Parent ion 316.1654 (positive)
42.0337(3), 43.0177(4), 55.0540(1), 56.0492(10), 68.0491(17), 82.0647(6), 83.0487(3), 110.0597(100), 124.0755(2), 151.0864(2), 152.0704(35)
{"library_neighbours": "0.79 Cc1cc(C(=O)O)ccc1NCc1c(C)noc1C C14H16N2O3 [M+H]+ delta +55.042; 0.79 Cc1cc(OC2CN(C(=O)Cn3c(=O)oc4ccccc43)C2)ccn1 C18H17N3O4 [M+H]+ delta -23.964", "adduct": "[M+H]+", "formula": "C17H21N3O3", "precursor_ion": "C17H22N3O3+", "fragments": "152.0704 C8H10NO2+; 110.0597 C6H8NO+; 82.0647 C5H8N+; 68.0491 C4H6N+; 56.0492 C3H6N+", "smiles": "O(c1ccnc(C)c1)C1CN(C(=O)CCc2c(C)noc2C)C1", "instrument": "Orbitrap ID-X", "collision_energy": "60% (normalized)"}
